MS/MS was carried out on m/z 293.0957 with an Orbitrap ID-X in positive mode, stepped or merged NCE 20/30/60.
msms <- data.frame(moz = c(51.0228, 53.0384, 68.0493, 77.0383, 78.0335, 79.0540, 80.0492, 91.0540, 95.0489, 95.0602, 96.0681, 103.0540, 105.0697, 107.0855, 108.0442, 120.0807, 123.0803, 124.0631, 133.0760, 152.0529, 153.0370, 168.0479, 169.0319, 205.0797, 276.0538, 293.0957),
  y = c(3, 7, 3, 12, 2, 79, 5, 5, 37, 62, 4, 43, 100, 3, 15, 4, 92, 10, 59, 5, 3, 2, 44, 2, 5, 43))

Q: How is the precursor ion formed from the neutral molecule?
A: [M+H]+
Q: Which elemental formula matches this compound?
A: C14H16N2O3S
Q: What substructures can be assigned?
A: sulfonamide, benzene ring
Q: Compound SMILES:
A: Cc1ccc(S(=O)(=O)Nc2nocc2C2CC2)cc1C
